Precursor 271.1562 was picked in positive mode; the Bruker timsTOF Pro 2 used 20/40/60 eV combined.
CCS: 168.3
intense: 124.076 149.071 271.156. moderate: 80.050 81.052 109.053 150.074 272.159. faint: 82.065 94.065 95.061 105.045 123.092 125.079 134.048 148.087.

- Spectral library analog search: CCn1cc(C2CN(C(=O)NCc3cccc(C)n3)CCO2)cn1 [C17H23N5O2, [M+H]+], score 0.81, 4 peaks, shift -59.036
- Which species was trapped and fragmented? [M+H]+
- Give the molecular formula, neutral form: C15H18N4O
- What's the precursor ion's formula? C15H19N4O+
- Neutral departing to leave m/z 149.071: C7H10N2
- Candidate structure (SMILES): CCc1cnccc1NC(=O)c1cc(C2CC2)n(C)n1
